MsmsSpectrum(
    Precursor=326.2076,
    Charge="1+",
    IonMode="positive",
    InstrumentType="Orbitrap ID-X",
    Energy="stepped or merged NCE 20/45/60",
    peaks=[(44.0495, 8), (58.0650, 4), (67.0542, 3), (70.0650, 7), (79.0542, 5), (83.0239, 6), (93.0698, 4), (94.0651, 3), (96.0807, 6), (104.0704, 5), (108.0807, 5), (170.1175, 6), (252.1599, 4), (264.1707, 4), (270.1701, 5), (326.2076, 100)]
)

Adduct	[M+H]+
Precursor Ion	C16H28N3O4+
Formula	C16H27N3O4
Groups	alcohol, tertiary amine, piperidine
Smiles	OCC(O)CN1CCC(C2OCCCC2c2nc(C)no2)CC1
